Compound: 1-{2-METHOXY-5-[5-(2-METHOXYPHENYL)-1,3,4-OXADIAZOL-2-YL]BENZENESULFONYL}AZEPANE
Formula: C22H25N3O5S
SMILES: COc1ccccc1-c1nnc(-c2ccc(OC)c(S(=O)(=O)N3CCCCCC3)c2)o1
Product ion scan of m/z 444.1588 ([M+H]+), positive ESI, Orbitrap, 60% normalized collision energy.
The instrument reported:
401.152 [79]; 281.092 [134] <C16H13N2O3+>; 240.102 [74]; 238.086 [365]; 210.091 [128]; 209.084 [92]; 135.044 [999]; 98.096 [141] <C6H12N+>
